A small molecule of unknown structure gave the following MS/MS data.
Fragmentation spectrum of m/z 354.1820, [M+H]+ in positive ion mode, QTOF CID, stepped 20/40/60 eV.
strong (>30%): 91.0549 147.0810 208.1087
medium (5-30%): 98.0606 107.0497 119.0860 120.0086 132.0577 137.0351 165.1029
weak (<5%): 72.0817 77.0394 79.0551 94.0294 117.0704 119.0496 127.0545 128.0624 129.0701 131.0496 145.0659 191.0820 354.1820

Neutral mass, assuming [M+H]+: 354.1820 - 1.0073 = 353.1747 Da.
Filtering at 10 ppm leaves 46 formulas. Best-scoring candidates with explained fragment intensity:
C17H24FN3O4 -1.0 ppm, 100%
C20H23N3O3 +2.2 ppm, 100%
C15H24ClN7O +4.6 ppm, 100%
Candidate C20H23N3O3 preferred (+2.2 ppm, RDBE 11); candidates such as C17H24FN3O4 achieve the same coverage only with more heteroatom kinds.
Breaking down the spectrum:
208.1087 C10H14N3O2+, loss of C10H10O
147.0810 C10H11O+, loss of C10H13N3O2
119.0860 C9H11+, loss of C11H13N3O3
107.0497 C7H7O+, loss of C13H17N3O2
91.0549 C7H7+, loss of C13H17N3O3; benzyl/tropylium
Portions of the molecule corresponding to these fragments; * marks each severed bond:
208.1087 *NC(=O)c1c[nH]c(C(=O)N2CCCC2)c1
147.0810 *C1CCCOc2ccccc21
107.0497 *COc1ccccc1*
Structure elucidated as O=C(NC1CCCOc2ccccc21)c1c[nH]c(C(=O)N2CCCC2)c1; its formula is C20H23N3O3.
